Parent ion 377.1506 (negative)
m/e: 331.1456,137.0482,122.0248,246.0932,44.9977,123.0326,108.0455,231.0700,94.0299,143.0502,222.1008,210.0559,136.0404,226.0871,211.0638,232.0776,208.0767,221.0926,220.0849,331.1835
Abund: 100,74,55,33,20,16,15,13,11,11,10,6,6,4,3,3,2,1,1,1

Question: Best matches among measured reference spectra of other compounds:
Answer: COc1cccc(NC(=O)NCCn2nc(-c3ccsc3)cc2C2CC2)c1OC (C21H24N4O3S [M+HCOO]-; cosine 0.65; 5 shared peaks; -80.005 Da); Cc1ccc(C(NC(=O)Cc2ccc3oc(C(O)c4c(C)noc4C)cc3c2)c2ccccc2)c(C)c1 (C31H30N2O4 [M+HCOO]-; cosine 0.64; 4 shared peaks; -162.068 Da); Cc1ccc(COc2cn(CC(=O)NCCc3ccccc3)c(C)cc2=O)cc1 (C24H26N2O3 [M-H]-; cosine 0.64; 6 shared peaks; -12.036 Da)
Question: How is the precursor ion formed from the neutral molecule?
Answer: [M+HCOO]-
Question: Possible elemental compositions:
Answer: C18H24ClF3 (+1.6 ppm), C11H26F2N4OS2 (+2.4 ppm), C16H23F3N2S (-3.0 ppm), C18H21FN2O3 (-3.7 ppm); 25 CHNOPSFCl formulas within 5 ppm
Question: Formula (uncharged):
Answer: C18H21FN2O3
Question: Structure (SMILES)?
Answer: Cc1cc(=O)c(OCc2ccccc2F)cn1CC(=O)NC(C)C
Question: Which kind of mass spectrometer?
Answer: Orbitrap ID-X, MSn scans merged into one pseudo-MS2
Question: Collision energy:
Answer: NCE 15/20/40/60 merged
